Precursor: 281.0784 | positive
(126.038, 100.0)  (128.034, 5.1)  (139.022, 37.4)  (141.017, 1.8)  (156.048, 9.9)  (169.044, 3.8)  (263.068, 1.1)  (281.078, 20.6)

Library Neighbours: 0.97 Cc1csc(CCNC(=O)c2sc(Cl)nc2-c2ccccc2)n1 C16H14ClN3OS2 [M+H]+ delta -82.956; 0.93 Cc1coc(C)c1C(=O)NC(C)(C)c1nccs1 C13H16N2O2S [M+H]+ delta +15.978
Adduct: [M+H]+
Neutral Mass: 280.0704
Formula: C13H16N2OS2
Smiles: N(CCc1nc(C)cs1)C(=O)c1ccc(CC)s1
Instrument: Bruker timsTOF Pro 2
Collision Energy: 20 eV
Ccs: 164.4
